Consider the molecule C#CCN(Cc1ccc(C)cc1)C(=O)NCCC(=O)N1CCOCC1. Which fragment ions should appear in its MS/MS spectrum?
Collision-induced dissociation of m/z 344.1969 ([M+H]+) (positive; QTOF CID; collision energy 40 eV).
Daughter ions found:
77.0388 3 "C6H5+"; 79.0543 4 "C6H7+"; 88.0759 27 "C4H10NO+"; 98.0239 4 "C4H4NO2+"; 103.0546 2 "C8H7+";
105.0703 100 "C8H9+"; 114.0557 4 "C5H8NO2+"; 142.0871 11 "C7H12NO2+"; 185.0930 12 "C8H13N2O3+"
